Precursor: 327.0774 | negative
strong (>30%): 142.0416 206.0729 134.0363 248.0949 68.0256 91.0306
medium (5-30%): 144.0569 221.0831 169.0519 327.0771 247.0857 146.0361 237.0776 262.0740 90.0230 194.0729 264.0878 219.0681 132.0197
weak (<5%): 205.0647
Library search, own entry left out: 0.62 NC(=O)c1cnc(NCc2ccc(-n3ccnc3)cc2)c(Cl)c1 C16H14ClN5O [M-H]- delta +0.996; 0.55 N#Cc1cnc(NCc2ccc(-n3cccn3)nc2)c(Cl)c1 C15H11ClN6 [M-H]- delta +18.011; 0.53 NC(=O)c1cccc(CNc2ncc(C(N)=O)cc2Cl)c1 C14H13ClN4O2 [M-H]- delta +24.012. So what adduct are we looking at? [M-H]-. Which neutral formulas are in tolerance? C13H22Cl2O5 (+0.8 ppm), C15H13ClN6O (+2.3 ppm), C15H15F3N2OS (-3.2 ppm), C10H18F5O4P (-4.9 ppm), C18H17O4P (-5.4 ppm); 84 CHNOPSFCl formulas within 10 ppm. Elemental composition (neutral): C15H13ClN6O. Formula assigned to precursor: C15H12ClN6O-. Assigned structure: NC(=O)c1cnc(NCc2cccc(-n3cncn3)c2)c(Cl)c1. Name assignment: 5-chloro-6-({[3-(1H-1,2,4-triazol-1-yl)phenyl]methyl}amino)pyridine-3-carboxamide. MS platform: Bruker timsTOF Pro 2. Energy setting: 40 eV. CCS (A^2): 177.9.
